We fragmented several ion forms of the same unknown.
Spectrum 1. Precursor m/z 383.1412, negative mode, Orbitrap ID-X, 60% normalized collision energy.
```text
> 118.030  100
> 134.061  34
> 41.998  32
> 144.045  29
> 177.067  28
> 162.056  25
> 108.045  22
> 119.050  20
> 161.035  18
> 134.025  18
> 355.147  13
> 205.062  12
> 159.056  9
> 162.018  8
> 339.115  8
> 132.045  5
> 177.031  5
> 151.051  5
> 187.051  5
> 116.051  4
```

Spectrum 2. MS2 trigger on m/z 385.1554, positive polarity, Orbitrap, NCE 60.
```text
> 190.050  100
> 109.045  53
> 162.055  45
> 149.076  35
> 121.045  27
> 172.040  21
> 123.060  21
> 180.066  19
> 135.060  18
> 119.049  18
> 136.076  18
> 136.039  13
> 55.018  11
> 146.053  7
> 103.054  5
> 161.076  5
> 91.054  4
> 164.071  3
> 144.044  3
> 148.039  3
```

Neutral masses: 384.1485 from 383.1412 as [M-H]-; 384.1481 from 385.1554 as [M+H]+.
1. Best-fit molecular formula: C21H21FN2O4
2. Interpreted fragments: from the [M+H]+ precursor, 190.050 C10H8NO3+; 162.055 C9H8NO2+; 149.076 C10H10F+; 121.045 C8H6F+; 109.045 C7H6F+
3. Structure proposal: C1(C)Oc2c(cccc2C(=O)NC2(c3ccc(F)cc3)CCOCC2)NC1=O
